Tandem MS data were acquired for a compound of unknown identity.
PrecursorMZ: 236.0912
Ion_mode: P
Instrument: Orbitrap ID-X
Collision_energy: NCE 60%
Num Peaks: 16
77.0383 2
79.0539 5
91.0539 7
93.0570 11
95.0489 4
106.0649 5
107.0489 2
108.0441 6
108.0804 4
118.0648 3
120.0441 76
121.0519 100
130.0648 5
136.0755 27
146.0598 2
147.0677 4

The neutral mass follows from [M+H]+ as 236.0912 - 1.0073 = 235.0839 Da.
Candidates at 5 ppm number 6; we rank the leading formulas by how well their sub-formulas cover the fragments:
C12H13NO4 -2.3 ppm, 100%
C6H14N5O3P +2.1 ppm, 96%
C10H15F2NOS -1.4 ppm, 66%
C13H14FNS +3.5 ppm, 16%
C7H14ClN5O2 +1.4 ppm, 10%
Going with C12H13NO4 here - most fragments fit it, -2.3 ppm off, RDBE 7.
Explained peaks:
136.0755 C8H10NO+, loss of C4H4O3
121.0519 C7H7NO+, loss of C5H7O3
120.0441 C7H6NO+, loss of C5H8O3
93.0570 C6H7N+, loss of C6H7O4
91.0539 C7H7+, loss of C5H7NO4
Matched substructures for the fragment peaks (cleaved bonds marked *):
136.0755 *CN(*)c1ccccc1OC
121.0519 *N(*)c1ccccc1OC
120.0441 *N(*)c1ccccc1OC
Candidate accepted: COc1ccccc1N1CC(C(=O)O)CC1=O, C12H13NO4.
